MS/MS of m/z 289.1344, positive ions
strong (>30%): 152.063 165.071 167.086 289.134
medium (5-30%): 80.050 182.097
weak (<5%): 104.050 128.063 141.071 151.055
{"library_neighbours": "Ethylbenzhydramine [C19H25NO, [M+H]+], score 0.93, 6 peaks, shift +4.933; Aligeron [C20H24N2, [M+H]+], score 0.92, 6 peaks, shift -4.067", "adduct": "[M+H]+", "formula": "C19H16N2O", "smiles": "O=C(NC(c1ccccc1)c1ccccc1)c1ccncc1", "instrument": "Bruker timsTOF Pro 2", "collision_energy": "stepped 20/40/60 eV", "ccs": "181.2"}
